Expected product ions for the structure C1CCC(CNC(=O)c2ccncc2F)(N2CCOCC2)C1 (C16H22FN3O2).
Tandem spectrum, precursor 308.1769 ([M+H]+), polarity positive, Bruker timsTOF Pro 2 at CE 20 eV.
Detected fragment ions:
81.070 <34> 88.076 <282> 124.020 <25> 141.046 <57> 153.046 <122> 221.109 <999> 308.178 <950>
Ion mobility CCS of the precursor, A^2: 169.6
